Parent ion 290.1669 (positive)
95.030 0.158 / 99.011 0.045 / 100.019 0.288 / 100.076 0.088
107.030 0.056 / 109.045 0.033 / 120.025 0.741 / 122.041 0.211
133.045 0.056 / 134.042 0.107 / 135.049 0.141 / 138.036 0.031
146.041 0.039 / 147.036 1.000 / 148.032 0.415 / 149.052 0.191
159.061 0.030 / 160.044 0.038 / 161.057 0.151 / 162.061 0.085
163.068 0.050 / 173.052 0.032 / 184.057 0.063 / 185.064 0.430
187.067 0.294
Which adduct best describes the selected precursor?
[M+H]+
Best-fit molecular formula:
C16H20FN3O
Which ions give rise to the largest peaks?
185.064 C12H8FN+, 147.036 C8H4FN2+, 120.025 C7H3FN+
Exam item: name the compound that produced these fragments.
5-fluoro-2-[3-methyl-4-(morpholin-4-yl)pyrrolidin-1-yl]benzonitrile
Inferred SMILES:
CC1CN(c2ccc(F)cc2C#N)CC1N1CCOCC1
Which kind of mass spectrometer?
Bruker timsTOF Pro 2
Energy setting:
60 eV
Collision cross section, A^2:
162.2
